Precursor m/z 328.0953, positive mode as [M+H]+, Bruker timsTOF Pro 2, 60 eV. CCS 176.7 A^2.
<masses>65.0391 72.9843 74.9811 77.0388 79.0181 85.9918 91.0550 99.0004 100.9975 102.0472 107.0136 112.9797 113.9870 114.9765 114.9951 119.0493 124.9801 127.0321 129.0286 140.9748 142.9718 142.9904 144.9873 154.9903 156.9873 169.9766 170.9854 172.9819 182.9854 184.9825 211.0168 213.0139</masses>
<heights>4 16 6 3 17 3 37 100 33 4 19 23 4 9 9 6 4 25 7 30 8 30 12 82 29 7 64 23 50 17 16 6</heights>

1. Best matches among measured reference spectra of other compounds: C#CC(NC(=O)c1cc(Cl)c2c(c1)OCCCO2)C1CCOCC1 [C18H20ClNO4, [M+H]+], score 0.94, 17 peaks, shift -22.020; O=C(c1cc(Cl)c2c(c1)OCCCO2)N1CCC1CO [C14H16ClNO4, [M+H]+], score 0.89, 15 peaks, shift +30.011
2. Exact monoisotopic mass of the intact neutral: 327.0874
3. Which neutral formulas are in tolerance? C15H18ClNO5 (+2.1 ppm), C17H9N7O (+3.6 ppm), C10H19Cl2N5O3 (+4.7 ppm); 65 CHNOPSFCl formulas within 10 ppm
4. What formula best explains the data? C15H18ClNO5
5. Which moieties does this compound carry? ester; amide; methoxy; benzene ring; aryl chloride
6. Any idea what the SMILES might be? COC(=O)C(C)(C)NC(=O)c1cc(Cl)c2c(c1)OCCCO2
